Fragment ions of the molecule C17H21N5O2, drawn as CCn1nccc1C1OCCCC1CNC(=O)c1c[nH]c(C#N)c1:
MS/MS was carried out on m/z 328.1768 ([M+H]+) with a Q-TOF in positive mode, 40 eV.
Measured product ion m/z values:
strong (>30%): 119.0243 181.1337 193.1342
medium (5-30%): 81.0449 97.0652 109.0765 121.0764 135.0923 147.0924 149.1077 163.1234
weak (<5%): 94.0652 107.0608 108.0811 119.0610 165.1021
Collision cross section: 182.6
